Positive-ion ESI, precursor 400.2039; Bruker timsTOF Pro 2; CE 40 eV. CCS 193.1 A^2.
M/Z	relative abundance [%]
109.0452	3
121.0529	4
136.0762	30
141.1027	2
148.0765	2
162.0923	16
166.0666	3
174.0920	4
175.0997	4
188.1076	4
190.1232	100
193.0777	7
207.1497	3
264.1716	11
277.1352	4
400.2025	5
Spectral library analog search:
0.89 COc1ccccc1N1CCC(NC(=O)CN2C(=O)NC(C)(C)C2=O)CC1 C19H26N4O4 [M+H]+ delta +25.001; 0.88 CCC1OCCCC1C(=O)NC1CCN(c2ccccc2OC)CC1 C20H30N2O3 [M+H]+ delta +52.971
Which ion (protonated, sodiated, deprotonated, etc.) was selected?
[M+H]+
Which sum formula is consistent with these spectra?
C22H26FN3O3
Calc. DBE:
11
Structure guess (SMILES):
COc1ccccc1N1CCC(NC(=O)CNC(=O)Cc2cccc(F)c2)CC1
